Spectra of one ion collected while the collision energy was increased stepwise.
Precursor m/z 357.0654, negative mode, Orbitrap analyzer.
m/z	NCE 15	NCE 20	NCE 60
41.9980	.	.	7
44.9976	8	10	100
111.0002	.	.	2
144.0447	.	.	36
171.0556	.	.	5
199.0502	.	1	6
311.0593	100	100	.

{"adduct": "[M+HCOO]-", "fragments": "311.0593 C17H12ClN2O2-", "formula": "C17H13ClN2O2", "smiles": "O=C(NCc1cncc(-c2ccco2)c1)c1cccc(Cl)c1"}
